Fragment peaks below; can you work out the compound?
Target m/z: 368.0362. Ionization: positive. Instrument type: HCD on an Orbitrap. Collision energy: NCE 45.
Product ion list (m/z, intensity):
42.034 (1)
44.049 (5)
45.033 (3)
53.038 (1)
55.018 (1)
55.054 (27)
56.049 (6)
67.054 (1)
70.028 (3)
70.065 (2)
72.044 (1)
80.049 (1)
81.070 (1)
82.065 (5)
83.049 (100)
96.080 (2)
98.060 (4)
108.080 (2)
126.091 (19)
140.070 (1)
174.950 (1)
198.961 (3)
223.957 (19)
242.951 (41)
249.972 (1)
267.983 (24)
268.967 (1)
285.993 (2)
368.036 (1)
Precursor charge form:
[M+H]+
Anyone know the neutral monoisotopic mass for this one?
367.0280
Which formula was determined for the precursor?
C13H15BrN5O3+
Which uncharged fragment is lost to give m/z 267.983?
C5H8O2
Composition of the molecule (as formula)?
C13H14BrN5O3
Resolved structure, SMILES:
O=C(c1nc2ncc(Br)cn2n1)N1CCOCC12CCOC2
